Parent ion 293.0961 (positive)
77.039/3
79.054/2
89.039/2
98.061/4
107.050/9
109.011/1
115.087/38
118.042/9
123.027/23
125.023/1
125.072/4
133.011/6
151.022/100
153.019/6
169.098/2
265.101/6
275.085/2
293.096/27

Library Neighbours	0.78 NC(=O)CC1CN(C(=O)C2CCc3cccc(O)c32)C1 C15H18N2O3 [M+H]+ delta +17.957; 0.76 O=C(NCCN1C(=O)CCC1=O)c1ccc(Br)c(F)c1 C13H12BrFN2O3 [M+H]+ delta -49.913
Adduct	[M+H]+
Neutral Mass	292.0882
Candidate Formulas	C14H16N2O3S (+2.3 ppm), C15H17O4P (+8.1 ppm), C11H20N2O3S2 (-9.3 ppm); 46 CHNOPSFCl formulas within 10 ppm
Formula	C14H16N2O3S
Precursor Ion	C14H17N2O3S+
Groups	amide, lactam, thioether, benzene ring
Smiles	O=C1C(NC(=O)C2CSc3ccccc3O2)CCN1C
Name	N-(1-methyl-2-oxopyrrolidin-3-yl)-2,3-dihydro-1,4-benzoxathiine-2-carboxamide
Instrument	Bruker timsTOF Pro 2
Collision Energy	20/40/60 eV combined
Ccs	163.0
